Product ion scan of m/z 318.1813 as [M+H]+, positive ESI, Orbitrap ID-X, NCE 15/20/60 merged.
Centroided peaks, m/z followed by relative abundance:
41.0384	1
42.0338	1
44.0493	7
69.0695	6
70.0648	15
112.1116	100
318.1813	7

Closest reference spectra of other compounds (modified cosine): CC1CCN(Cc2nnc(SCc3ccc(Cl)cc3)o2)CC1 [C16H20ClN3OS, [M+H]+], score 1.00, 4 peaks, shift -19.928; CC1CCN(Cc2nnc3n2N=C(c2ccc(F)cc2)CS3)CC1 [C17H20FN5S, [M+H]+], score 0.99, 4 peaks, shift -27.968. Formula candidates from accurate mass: C8H25FN7O3P (-0.1 ppm), C17H23N3O3 (+0.3 ppm), C9H25ClFN7O2 (-0.6 ppm), C10H23N9OS (-1.9 ppm), C12H23F4N3O2 (+4.4 ppm); 13 CHNOPSFCl formulas within 5 ppm. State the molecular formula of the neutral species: C17H23N3O3. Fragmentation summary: 112.1116 C7H14N+; 70.0648 C4H8N+; 69.0695 C5H9+; 44.0493 C2H6N+. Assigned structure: COc1ccc(-c2noc(CN3CCC(C)CC3)n2)cc1OC.
